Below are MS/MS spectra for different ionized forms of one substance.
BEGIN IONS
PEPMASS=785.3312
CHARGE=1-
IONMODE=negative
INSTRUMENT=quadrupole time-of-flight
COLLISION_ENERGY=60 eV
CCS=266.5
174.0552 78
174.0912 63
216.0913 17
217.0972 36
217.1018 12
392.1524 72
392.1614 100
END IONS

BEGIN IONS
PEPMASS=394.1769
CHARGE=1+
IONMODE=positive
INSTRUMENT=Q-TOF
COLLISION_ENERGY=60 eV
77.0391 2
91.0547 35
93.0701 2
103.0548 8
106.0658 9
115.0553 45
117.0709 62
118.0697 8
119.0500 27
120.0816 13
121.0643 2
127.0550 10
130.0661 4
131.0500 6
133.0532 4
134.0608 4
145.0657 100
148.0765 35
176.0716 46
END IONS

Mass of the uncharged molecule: 393.1692 from 785.3312 as [2M-H]-, 393.1696 from 394.1769 as [M+H]+.
1. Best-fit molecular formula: C22H23N3O4
2. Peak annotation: from the [2M-H]- precursor, 392.1614 C22H22N3O4-; 217.0972 C12H13N2O2-; 174.0912 C11H12NO-; 174.0552 C10H8NO2-
3. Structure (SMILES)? CC(NC(=O)N(C)C(C)c1cc2ccccc2o1)c1ccc2c(c1)NC(=O)CO2
4. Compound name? 3-[1-(1-benzofuran-2-yl)ethyl]-3-methyl-1-[1-(3-oxo-3,4-dihydro-2H-1,4-benzoxazin-6-yl)ethyl]urea
